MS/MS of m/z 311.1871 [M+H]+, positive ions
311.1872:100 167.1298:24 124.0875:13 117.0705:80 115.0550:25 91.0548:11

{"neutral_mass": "310.1794", "formula": "C18H22N4O", "fragments": "167.1298 C8H15N4+; 117.0705 C9H9+; 115.0550 C9H7+", "diagnostic_ions": "91.0548 = benzyl/tropylium", "smiles": "CC(C)c1nnc2n1CCN(C(=O)C1CCc3ccccc31)C2", "instrument": "Bruker timsTOF Pro 2", "collision_energy": "20/40/60 eV combined", "ccs": "172.9"}
